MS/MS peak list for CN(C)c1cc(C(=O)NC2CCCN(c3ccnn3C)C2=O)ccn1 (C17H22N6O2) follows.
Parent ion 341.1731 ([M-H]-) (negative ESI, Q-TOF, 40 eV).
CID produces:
96.0565 21% C4H6N3-; 106.0399 4% C5H4N3-; 110.0464 5%; 121.0772 100% C7H9N2-; 163.1043 6%; 204.1125 14% C11H14N3O-; 244.1072 3% C13H14N3O2-; 269.1507 3% C14H17N6-; 313.1752 3%; 341.1782 3%
